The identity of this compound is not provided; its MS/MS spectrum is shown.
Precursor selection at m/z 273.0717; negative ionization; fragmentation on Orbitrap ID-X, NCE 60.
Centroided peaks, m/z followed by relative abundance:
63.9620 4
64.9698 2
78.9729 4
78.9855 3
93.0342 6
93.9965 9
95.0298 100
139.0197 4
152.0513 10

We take [M-H]-, so the intact neutral weighs 273.0717 + 1.0073 = 274.0790 Da.
Within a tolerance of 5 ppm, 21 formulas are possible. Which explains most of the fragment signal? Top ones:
C9H9F3N6O -0.1 ppm, 82%
C11H15FN2O3S +0.9 ppm, 100%
C6H10F4N6O2 -4.2 ppm, 85%
The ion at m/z 93.9965 discriminates the candidates: C11H15FN2O3S gives CH4NO2S-, while C6H10F4N6O2 offers no subformula.
best_formula=C11H15FN2O3S ppm_error=+0.9 rdbe=5
Fragment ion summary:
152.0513 C8H7FNO-, loss of C3H7NO2S
95.0298 C6H4F-, loss of C5H10N2O3S
93.9965 CH4NO2S-, loss of C10H10FNO
78.9729 HNO2S-, loss of C11H13FNO
63.9620 O2S-, loss of C11H14FN2O
These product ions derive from CN(CCNS(C)(=O)=O)C(=O)c1ccc(F)cc1, molecular formula C11H15FN2O3S.
